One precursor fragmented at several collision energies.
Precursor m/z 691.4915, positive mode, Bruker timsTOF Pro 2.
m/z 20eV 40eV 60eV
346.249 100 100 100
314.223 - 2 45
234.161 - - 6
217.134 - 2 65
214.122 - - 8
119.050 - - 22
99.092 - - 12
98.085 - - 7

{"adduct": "[2M+H]+", "formula": "C20H31N3O2", "smiles": "COC1CCCCC1NC(=O)c1cccc(CN2CCN(C)CC2)c1"}
